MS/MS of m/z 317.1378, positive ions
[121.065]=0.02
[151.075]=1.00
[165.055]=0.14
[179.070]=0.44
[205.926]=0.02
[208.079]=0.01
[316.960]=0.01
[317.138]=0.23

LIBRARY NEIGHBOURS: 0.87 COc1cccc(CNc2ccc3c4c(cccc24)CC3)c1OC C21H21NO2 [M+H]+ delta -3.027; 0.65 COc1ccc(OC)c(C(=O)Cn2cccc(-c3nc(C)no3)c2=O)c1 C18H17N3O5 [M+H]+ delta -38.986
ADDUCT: [M+H]+
FORMULA: C18H20O5
FRAGMENTS: 179.070 C10H11O3+, 165.055 C9H9O3+, 151.075 C9H11O2+
SMILES: COc1ccc(CC(=O)c2ccc(OC)c(OC)c2)cc1OC
INSTRUMENT: Orbitrap ID-X
COLLISION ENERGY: 20% (normalized)
